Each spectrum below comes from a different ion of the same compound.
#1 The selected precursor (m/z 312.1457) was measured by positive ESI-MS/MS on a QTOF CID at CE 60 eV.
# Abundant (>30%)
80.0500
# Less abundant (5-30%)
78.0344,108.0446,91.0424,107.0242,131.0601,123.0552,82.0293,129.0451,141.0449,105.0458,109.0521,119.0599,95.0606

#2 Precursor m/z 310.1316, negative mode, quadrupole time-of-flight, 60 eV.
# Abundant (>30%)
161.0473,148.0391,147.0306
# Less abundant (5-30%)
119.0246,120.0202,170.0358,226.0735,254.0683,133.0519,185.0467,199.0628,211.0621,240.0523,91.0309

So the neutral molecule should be 311.1384 from 312.1457 as [M+H]+; 311.1389 from 310.1316 as [M-H]-.
Empirical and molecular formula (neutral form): C16H17N5O2. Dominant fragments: from the [M-H]- precursor, 226.0735 C11H8N5O-, 161.0473 C7H5N4O-, 147.0306 C6H3N4O-, 120.0202 C5H2N3O-, 119.0246 C6H3N2O-. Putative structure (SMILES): Cc1noc2ncnc(NCc3ccnc(OCC4CC4)c3)c12. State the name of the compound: N-{[2-(cyclopropylmethoxy)pyridin-4-yl]methyl}-3-methyl-[1,2]oxazolo[5,4-d]pyrimidin-4-amine.
